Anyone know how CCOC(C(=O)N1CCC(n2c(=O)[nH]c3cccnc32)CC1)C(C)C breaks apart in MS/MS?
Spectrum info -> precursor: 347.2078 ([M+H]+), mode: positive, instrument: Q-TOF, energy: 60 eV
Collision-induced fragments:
m/z|Relative
67.0552|0.02
73.0653|0.58
82.0655|0.03
84.0813|0.07
91.0295|0.02
93.0449|0.05
101.0964|0.02
108.0562|0.06
119.0246|0.06
119.0607|0.02
120.0555|0.02
136.0509|1.00
146.0716|0.05
148.0509|0.03
174.0664|0.58
188.0813|0.02
202.0985|0.04
245.1032|0.04
